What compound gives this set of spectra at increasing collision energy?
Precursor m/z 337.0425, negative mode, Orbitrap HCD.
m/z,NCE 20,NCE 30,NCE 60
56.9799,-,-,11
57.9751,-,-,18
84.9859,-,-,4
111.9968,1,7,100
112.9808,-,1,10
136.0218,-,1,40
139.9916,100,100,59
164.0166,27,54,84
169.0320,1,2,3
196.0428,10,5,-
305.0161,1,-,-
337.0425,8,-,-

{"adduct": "[M-H]-", "fragments": "164.0166 C8H6NOS-, 136.0218 C7H6NS-, 111.9968 C3H2N3S-, 57.9751 CNS-, 56.9799 C2HS-", "formula": "C13H14N4O3S2", "smiles": "COC(=O)c1c(NC(=O)CSc2ncn[nH]2)sc2c1CCC2"}
